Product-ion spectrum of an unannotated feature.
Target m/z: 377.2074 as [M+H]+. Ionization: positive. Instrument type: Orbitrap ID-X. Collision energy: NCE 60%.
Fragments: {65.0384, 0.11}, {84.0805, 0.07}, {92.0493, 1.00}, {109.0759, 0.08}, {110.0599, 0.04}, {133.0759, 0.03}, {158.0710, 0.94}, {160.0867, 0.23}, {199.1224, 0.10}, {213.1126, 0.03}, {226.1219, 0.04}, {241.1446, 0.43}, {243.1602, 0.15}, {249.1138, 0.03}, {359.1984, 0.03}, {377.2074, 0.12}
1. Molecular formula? C21H24N6O
2. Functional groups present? amide; aniline nitrogen; pyridine; piperidine; pyrimidine
3. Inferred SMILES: Cc1cc(C)c2c(N3CCCCC3)nc(C(=O)NCc3cccnc3)nc2n1
4. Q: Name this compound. 5,7-DIMETHYL-4-(PIPERIDIN-1-YL)-N-[(PYRIDIN-3-YL)METHYL]PYRIDO[2,3-D]PYRIMIDINE-2-CARBOXAMIDE
